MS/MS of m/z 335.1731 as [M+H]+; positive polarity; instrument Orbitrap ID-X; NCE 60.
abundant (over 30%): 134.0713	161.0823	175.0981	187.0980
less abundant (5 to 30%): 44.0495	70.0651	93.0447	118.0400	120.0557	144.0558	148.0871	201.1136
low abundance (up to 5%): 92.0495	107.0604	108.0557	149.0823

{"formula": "C17H18N8", "smiles": "n1cnc(N2CCN(c3cc(C)nc4ccnn34)CC2)c2[nH]ccc12"}
